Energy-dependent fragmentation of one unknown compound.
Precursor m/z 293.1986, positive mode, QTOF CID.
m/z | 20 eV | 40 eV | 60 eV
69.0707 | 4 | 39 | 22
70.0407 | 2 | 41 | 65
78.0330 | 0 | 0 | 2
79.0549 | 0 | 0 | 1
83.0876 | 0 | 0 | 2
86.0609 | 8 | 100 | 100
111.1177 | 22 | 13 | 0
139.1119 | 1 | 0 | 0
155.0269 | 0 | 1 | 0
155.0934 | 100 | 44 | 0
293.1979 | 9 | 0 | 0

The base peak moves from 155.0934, C6H11N4O+, at the lowest energy to 86.0609, C4H8NO+, at the highest.
Precursor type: [M+H]+. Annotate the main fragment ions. 155.0934 C6H11N4O+; 111.1177 C8H15+; 86.0609 C4H8NO+; 70.0407 C2H4N3+; 69.0707 C5H9+. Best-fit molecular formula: C15H24N4O2. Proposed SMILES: O=C(C1CCCCCCC1)N1CCOCC1c1nc[nH]n1.
